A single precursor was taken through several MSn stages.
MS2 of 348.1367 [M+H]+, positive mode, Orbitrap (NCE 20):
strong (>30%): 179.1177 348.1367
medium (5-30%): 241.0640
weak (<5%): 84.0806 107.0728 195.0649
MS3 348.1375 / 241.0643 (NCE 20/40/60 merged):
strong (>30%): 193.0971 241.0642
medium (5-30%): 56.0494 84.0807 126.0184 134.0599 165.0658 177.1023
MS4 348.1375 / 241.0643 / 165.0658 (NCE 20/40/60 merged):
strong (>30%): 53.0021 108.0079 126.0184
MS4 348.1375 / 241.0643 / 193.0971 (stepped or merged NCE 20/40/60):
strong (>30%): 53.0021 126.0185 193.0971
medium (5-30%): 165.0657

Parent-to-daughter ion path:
C17H22N3O3S+, minus C7H9N gives C10H13N2O3S+, minus OS gives C10H13N2O2+
Elemental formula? C17H21N3O3S. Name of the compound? 2-ETHYL-N-(3-METHYLPHENYL)-1-OXO-1H,2H,3H,4H,5H-PYRROLO[1,2-A][1,4]DIAZEPINE-8-SULFONAMIDE. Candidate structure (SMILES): CCN1CCCn2cc(S(=O)(=O)Nc3cccc(C)c3)cc2C1=O.
